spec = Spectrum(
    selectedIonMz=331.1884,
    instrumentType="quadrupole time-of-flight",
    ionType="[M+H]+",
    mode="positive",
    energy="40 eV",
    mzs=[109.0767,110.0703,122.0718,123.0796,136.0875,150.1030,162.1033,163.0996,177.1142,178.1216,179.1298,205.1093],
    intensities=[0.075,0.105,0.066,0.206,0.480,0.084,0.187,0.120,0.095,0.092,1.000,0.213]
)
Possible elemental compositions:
C13H23FN6O3 (-1.3 ppm), C15H26F4O3 (-2.1 ppm), C16H22N6O2 (+2.1 ppm), C12H27FN2O7 (+2.7 ppm); 37 CHNOPSFCl formulas within 10 ppm
From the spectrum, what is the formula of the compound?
C16H22N6O2
Detected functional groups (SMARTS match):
urea, piperazine, pyrimidine
Resolved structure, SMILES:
c1(C)nccc(N2CCN(C(=O)Nc3c(CC)noc3C)CC2)n1
